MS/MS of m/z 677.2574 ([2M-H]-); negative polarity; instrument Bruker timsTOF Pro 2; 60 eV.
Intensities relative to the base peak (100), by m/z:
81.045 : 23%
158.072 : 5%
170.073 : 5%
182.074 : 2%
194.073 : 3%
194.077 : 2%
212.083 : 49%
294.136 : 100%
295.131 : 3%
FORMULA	C17H17N5O3
SMILES	Cc1cnn(CCC(=O)Nc2cccc(-n3ccc(C(=O)O)n3)c2)c1
